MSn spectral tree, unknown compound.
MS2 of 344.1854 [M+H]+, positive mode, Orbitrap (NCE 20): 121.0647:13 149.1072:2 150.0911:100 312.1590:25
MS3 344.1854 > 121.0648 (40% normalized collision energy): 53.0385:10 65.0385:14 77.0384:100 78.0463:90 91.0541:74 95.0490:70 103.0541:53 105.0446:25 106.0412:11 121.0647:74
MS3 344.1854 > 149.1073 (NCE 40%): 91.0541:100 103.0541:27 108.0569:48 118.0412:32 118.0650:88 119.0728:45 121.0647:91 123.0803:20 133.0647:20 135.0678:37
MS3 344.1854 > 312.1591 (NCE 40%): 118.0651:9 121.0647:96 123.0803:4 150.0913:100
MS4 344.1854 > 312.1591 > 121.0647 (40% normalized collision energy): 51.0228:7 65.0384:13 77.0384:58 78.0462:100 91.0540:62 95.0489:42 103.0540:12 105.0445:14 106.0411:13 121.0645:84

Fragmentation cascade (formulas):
C20H26NO4+ -(C12H17NO3)-> C8H9O+
C20H26NO4+ -(CH4O)-> C19H22NO3+ -(C11H13NO2)-> C8H9O+
- Which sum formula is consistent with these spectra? C20H25NO4
- Structure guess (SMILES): COc1ccc(CCC(=O)NCC(OC)c2cccc(OC)c2)cc1
